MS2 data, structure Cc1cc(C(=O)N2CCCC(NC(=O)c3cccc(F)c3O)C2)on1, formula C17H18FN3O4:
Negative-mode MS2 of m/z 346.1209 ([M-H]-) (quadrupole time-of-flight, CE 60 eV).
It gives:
| Ion m/z | RelativeIntensity | Annotation |
| ---: | ---: | ---: |
| 82.030 | 40 | C4H4NO- |
| 91.019 | 80 | C6H3O- |
| 91.021 | 100 |  |
| 109.010 | 38 | C6H2FO- |
| 110.016 | 37 |  |
| 111.026 | 999 | C6H4FO- |
| 136.021 | 392 | C7H3FNO- |
| 136.025 | 87 |  |
| 138.014 | 26 |  |
| 180.048 | 677 | C9H7FNO2- |
Collision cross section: 178.6
